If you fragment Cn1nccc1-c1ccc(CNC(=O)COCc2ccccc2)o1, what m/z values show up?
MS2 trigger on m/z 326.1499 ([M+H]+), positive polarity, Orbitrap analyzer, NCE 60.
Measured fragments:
65.038[4][C5H5+] 79.054[3][C6H7+] 91.054[100][C7H7+] 92.049[2][C6H6N+] 104.049[3] 106.065[5] 118.052[2][C7H6N2+] 119.060[2][C7H7N2+] 133.076[7][C8H9N2+] 134.060[3][C8H8NO+] 147.055[15][C8H7N2O+] 161.071[45][C9H9N2O+] 162.066[3][C8H8N3O+] 162.079[7][C9H10N2O+] 206.074[2]
